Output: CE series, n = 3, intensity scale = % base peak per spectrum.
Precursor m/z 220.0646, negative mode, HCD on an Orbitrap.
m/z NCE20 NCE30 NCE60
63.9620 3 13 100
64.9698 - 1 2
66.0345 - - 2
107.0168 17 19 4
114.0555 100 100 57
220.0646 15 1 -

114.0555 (C5H8NO2-) rules the low-energy spectrum, and 63.9620 (O2S-) rules the high-energy one.
ADDUCT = [M-H]-
FORMULA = C8H15NO4S
SMILES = CCCS(=O)(=O)N1CCCC1C(=O)O
